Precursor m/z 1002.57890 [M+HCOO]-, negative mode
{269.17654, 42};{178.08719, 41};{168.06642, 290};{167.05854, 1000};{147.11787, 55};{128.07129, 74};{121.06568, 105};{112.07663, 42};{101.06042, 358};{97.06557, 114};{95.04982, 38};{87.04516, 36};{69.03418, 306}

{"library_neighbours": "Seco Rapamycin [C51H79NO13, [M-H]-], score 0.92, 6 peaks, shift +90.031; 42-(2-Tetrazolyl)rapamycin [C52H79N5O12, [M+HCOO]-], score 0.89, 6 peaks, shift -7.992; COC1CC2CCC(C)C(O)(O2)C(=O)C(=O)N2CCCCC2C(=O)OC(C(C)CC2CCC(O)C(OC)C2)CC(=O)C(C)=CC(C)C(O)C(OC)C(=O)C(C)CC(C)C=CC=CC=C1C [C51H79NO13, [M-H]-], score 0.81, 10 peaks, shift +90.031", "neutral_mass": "957.5814", "formula": "C53H83NO14", "fragments": "101.06042 C5H9O2-; 97.06557 C6H9O-; 69.03418 C4H5O-", "groups": "lactone; lactam; ketone; alcohol; methoxy; piperidine", "smiles": "COC1CC2CCC(C)C(O)(O2)C(=O)C(=O)N2CCCCC2C(=O)OC(C(C)CC2CCC(OCCO)C(OC)C2)CC(=O)C(C)C=C(C)C(O)C(OC)C(=O)C(C)CC(C)C=CC=CC=C1C", "name": "001, RAD", "instrument": "Orbitrap ID-X", "collision_energy": "NCE 60"}
